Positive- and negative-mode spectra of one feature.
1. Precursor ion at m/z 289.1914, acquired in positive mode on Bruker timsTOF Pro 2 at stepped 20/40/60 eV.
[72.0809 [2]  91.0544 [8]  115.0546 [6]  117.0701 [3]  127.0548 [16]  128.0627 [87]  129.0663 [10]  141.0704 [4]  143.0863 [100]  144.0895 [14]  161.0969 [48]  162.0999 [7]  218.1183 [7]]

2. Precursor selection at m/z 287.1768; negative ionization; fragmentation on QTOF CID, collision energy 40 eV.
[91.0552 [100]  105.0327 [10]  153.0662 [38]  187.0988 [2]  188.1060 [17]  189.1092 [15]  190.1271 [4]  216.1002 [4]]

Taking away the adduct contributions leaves 288.1841 from 289.1914 as [M+H]+, 288.1841 from 287.1768 as [M-H]-.
Formula	C17H24N2O2
Fragments	from the [M-H]- precursor, 216.1002 C13H14NO2-, 188.1060 C12H14NO-, 153.0662 C7H9N2O2-, 105.0327 C7H5O-, 91.0552 C7H7-
Smiles	CC(C)Cc1ccccc1C(=O)NCC(=O)NCC1CC1
